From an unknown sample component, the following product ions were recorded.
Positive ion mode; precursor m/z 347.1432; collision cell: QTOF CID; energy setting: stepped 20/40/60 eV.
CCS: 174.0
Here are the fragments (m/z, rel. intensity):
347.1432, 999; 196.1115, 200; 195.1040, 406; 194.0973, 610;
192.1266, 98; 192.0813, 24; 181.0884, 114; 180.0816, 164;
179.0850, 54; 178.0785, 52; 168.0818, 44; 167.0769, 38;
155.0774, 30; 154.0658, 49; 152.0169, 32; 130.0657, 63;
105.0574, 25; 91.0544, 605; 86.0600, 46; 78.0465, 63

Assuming [M+H]+, subtracting the adduct gives 347.1432 - 1.0073 = 346.1359 Da for the neutral.
We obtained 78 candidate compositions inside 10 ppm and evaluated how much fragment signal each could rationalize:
C18H20ClFN4 -0.4 ppm, 98%
C16H16F2N6O +1.6 ppm, 97%
C18H22N2O3S +2.3 ppm, 100%
C16H19FN6S -4.8 ppm, 100%
C18H22N2O3S or C16H19FN6S? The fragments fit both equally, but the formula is C18H22N2O3S (+2.3 ppm, RDBE 9).
Fragments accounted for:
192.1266 C11H16N2O+, loss of C7H7O2S
130.0657 C9H8N+, loss of C9H15NO3S
91.0544 C7H7+, loss of C11H16N2O3S; benzyl/tropylium
86.0600 C4H8NO+, loss of C14H15NO2S
78.0465 C6H6+, loss of C12H17N2O3S
Product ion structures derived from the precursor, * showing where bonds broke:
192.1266 *Nc1cccc(CN2CCOCC2)c1
91.0544 *Cc1ccccc1
86.0600 *N1CCOCC1
78.0465 *c1ccccc1
So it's O=S(=O)(Cc1ccccc1)Nc1cccc(CN2CCOCC2)c1, which fits C18H22N2O3S.
